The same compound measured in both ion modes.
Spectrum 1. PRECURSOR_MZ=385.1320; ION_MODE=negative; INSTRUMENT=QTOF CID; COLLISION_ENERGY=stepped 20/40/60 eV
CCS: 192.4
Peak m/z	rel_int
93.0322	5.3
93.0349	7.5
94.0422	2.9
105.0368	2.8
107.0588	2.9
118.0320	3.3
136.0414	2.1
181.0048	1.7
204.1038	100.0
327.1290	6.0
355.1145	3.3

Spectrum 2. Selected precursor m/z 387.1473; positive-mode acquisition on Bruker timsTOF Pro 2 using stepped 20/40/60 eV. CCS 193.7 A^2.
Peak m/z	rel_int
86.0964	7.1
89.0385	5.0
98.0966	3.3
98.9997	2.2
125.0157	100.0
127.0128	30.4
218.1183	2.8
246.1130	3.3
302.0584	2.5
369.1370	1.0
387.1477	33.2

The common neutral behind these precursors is 386.1393 from 385.1320 as [M-H]-, 386.1400 from 387.1473 as [M+H]+.
Candidate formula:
C21H23ClN2O3
Which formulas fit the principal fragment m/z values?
from the [M+H]+ precursor, 246.1130 C14H16NO3+; 125.0157 C7H6Cl+; 89.0385 C7H5+; 86.0964 C5H12N+
Write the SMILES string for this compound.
O=C(COc1ccccc1C(=O)N1CCCCC1)NCc1cccc(Cl)c1
